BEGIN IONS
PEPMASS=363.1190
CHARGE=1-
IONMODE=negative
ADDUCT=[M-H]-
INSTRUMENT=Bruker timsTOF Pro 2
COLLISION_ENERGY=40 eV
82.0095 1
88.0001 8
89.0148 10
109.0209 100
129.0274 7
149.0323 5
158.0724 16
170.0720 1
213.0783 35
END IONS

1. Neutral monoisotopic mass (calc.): 364.1259
2. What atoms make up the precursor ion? C16H14F3N6O-
3. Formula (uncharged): C16H15F3N6O
4. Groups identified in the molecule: amide; benzene ring; pyrazole; trifluoromethyl
5. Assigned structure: Cn1cc(C(F)(F)F)c(C(=O)NCCc2nc(-c3ccccc3)n[nH]2)n1
